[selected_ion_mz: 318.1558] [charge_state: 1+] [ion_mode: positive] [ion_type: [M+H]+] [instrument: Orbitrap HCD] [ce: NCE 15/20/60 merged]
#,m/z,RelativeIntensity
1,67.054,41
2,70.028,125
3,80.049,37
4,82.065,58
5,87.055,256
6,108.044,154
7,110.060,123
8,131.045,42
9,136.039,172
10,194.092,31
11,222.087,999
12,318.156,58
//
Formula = C15H19N5O3
Smiles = c1ccoc1C(CNC(=O)N1CCNC1=O)n1nc(C)cc1C
